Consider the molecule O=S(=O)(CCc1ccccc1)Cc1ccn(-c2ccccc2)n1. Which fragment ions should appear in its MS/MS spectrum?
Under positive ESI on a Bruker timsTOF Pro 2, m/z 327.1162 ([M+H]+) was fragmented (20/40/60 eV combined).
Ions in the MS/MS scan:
ProductMz | norm. int. | annotation
----- | ----- | -----
327.117 | 50 | C18H19N2O2S+
157.077 | 1000 | C10H9N2+
156.069 | 21 | C10H8N2+
130.066 | 129 | 
117.058 | 95 | 
116.050 | 60 | 
103.055 | 32 | C8H7+
77.039 | 60 | C6H5+
Collision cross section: 175.7
